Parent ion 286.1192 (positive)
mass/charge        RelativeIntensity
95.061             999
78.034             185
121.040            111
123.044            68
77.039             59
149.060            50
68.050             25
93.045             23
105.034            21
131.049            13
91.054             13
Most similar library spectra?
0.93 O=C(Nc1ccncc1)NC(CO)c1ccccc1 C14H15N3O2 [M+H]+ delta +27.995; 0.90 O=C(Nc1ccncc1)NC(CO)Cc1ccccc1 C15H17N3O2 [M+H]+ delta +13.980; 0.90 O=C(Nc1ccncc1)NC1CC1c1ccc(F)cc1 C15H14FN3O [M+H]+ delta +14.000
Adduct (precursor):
[M+H]+
What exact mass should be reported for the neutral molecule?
285.1113
Which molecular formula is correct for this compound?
C15H15N3O3
Peak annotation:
149.060 C9H9O2+, 123.044 C7H7O2+, 121.040 C6H5N2O+, 95.061 C5H7N2+, 78.034 C5H4N+, 77.039 C6H5+
Can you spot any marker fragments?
77.039 = phenyl
Proposed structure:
O=C(NCc1ccc2c(c1)OCCO2)Nc1ccncc1
Which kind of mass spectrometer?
Bruker timsTOF Pro 2
Which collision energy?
60 eV
Collision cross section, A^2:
170.4
